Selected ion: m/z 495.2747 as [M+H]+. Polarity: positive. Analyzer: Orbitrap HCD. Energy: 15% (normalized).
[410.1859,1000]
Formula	C31H34N4O2
Fragments	410.1859 C26H24N3O2+
Neutral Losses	C5H11N (piperidine) to 410.1859
Smiles	CCN(C)C(=O)c1ccc2c(C(=Nc3ccc(CN4CCCCC4)cc3)c3ccccc3)c(O)[nH]c2c1
